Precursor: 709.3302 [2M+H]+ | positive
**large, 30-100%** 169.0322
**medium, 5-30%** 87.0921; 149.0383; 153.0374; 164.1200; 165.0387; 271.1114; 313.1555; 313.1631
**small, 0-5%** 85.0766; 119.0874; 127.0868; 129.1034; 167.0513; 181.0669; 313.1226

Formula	C17H26N2O4S
Groups	amide; sulfonamide; benzene ring; piperazine
Name	1-[4-(4,5-dimethyl-2-propoxybenzenesulfonyl)piperazin-1-yl]ethan-1-one
Smiles	CCCOc1cc(C)c(C)cc1S(=O)(=O)N1CCN(C(C)=O)CC1
Instrument	Bruker timsTOF Pro 2
Collision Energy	60 eV
Ccs	264.3
